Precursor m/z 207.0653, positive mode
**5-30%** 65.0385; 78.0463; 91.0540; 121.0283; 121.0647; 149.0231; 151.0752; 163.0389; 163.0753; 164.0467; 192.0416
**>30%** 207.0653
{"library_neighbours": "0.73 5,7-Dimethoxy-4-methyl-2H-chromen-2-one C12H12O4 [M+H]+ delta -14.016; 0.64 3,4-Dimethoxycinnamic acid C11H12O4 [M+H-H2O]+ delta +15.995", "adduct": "[M+H]+", "neutral_mass": "206.0579", "formula": "C11H10O4", "precursor_ion": "C11H11O4+", "fragments": "192.0416 C10H8O4+; 164.0467 C9H8O3+; 163.0753 C10H11O2+; 163.0389 C9H7O3+; 149.0231 C8H5O3+", "smiles": "COc1cc(OC)c2ccc(=O)oc2c1", "name": "citropten", "instrument": "Orbitrap ID-X, MSn scans merged into one pseudo-MS2", "collision_energy": "NCE 20/40/45/60 merged"}
